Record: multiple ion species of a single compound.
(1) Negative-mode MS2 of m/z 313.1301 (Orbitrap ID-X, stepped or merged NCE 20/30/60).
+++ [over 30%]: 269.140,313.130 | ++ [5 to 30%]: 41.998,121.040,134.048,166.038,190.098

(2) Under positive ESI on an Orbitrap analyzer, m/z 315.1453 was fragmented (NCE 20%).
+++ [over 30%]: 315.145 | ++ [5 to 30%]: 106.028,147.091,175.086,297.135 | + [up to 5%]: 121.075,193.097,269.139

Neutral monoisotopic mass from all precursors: 314.1374 from 313.1301 as [M-H]-; 314.1380 from 315.1453 as [M+H]+.
Suggest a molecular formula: C16H18N4O3. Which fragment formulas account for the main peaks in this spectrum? from the [M-H]- precursor, 269.140 C15H17N4O-, 190.098 C10H12N3O-, 134.048 C7H6N2O-, 121.040 C6H5N2O-, 41.998 CNO-. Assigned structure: Cn1cc(C2CC(C(=O)O)CN(C(=O)c3ccncc3)C2)cn1.
